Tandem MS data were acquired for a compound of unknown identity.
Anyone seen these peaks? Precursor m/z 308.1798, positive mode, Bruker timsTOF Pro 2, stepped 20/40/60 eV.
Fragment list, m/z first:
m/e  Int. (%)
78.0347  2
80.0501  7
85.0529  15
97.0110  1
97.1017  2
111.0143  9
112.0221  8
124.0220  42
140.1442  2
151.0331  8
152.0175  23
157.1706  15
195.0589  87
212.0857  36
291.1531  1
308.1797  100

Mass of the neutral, [M+H]+ basis: 308.1798 - 1.0073 = 307.1725 Da
Candidates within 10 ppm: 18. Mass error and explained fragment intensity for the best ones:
C16H25N3OS +2.2 ppm, 100%
C13H23F2N3O3 +5.8 ppm, 64%
C9H22FN9S +7.3 ppm, 83%
C9H22FN9S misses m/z 152.0175; C16H25N3OS gets it as C7H6NOS+.
Looks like C16H25N3OS is the answer: fragments fit, +2.2 ppm, RDBE 6.
Explaining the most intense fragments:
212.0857 C9H14N3OS+, loss of C7H12
195.0589 C9H11N2OS+, loss of C7H15N
157.1706 C9H21N2+, loss of C7H5NOS
152.0175 C7H6NOS+, loss of C9H20N2
151.0331 C7H7N2S+, loss of C9H19NO
124.0220 C6H6NS+, loss of C10H20N2O
112.0221 C5H6NS+, loss of C11H20N2O
111.0143 C5H5NS+, loss of C11H21N2O
85.0529 C4H7NO+, loss of C12H19N2S
Pieces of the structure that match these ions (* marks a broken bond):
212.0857 *NCCNC(=O)CSc1ccncc1
195.0589 *CCNC(=O)CSc1ccncc1
157.1706 *NCCNC1CCCCCC1
152.0175 *C(=O)CSc1ccncc1
Conclusion: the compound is C1CCCC(NCCNC(=O)CSc2ccncc2)CC1, formula C16H25N3OS.
